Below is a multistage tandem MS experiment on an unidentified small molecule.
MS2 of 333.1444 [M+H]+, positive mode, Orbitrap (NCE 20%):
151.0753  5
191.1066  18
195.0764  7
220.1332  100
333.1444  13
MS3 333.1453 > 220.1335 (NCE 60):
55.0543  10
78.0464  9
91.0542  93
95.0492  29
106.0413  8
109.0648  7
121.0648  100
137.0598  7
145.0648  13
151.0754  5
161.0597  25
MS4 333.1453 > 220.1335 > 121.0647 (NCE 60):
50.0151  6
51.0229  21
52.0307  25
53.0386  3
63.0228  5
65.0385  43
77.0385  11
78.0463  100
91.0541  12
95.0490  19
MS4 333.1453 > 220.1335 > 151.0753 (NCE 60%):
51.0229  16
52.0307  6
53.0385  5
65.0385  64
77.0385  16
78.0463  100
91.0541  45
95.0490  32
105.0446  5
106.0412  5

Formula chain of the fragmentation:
C17H21N2O5+ -(C4H3NO3)-> C13H18NO2+ -(C5H9NO)-> C8H9O+
C17H21N2O5+ -(C4H3NO3)-> C13H18NO2+ -(C4H7N)-> C9H11O2+
Neutral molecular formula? C17H20N2O5
Annotated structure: COc1ccc(OC)c(C2CCCN2Cc2nc(C(=O)O)co2)c1
